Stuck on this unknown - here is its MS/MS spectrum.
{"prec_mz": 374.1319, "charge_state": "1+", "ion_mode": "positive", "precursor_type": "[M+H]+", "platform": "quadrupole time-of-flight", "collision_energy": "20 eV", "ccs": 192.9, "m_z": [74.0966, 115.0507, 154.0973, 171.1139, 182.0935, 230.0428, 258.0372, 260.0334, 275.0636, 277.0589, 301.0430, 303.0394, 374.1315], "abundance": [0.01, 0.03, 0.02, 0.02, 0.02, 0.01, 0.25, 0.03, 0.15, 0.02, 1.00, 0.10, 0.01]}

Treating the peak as [M+H]+ leaves a neutral of 374.1319 - 1.0073 = 373.1246 Da.
How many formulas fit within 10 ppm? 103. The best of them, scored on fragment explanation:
C12H23ClF2N5O2P +0.1 ppm, 93%
C14H15N9O4 -0.2 ppm, 92%
C14H23N5O3S2 +1.1 ppm, 92%
C12H25FN3O5PS +2.6 ppm, 93%
Fragment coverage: C14H23N5O3S2 equals C12H23ClF2N5O2P. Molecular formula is C14H23N5O3S2 (+1.1 ppm, RDBE 6).
Subformula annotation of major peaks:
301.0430 C10H13N4O3S2+, loss of C4H11N
275.0636 C9H15N4O2S2+, loss of C5H9NO
258.0372 C9H12N3O2S2+, loss of C5H12N2O
115.0507 C4H7N2O2+, loss of C10H17N3OS2
Q: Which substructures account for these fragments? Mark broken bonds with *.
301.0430 *C(=O)NC(=O)C(C)Sc1nnc(N2CCOCC2)s1
275.0636 *NC(=O)C(C)Sc1nnc(N2CCOCC2)s1
258.0372 *C(=O)C(C)Sc1nnc(N2CCOCC2)s1
115.0507 *NC(=O)NC(=O)C(*)C
These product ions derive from CC(Sc1nnc(N2CCOCC2)s1)C(=O)NC(=O)NC(C)(C)C, molecular formula C14H23N5O3S2.
